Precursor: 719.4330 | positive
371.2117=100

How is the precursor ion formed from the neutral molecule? [2M+Na]+
Neutral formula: C20H29FN2O2
MS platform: Bruker timsTOF Pro 2
Collision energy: 20 eV
Collision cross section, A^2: 271.2
